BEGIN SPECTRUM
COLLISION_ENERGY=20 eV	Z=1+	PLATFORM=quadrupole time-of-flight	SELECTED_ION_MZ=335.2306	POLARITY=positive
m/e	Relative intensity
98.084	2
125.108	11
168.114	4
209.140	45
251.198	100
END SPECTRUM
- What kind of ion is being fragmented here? [M+H]+
- Candidate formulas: C15H26N8O (+1.1 ppm), C12H27FN8O2 (-2.3 ppm), C17H32F2N2S (-6.3 ppm); 15 CHNOPSFCl formulas within 10 ppm
- What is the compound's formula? C15H26N8O
- Which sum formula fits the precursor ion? C15H27N8O+
- Proposed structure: CCCCn1nnnc1CN1CCN(C(C)c2nc(C)no2)CC1
- What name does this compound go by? 1-[(1-butyl-1H-1,2,3,4-tetrazol-5-yl)methyl]-4-[1-(3-methyl-1,2,4-oxadiazol-5-yl)ethyl]piperazine
